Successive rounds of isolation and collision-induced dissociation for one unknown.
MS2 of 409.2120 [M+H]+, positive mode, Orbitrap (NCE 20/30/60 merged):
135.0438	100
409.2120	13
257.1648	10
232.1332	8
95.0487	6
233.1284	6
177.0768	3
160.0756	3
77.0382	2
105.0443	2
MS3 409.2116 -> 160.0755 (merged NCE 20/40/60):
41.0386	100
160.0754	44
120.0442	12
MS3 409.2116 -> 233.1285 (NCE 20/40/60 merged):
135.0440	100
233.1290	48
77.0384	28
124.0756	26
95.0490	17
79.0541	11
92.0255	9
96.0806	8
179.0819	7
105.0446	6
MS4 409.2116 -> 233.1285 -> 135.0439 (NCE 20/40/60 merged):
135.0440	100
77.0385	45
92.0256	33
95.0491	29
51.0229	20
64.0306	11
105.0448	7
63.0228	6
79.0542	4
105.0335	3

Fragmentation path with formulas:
C24H29N2O4+ -(C14H19NO3)-> C10H10NO+
C24H29N2O4+ -(C11H12O2)-> C13H17N2O2+ -(C5H10N2)-> C8H7O2+
Q: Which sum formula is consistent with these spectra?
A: C24H28N2O4
Q: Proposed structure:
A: COc1ccccc1C(=O)N1CCC(COc2ccccc2C(=O)NC2CC2)CC1
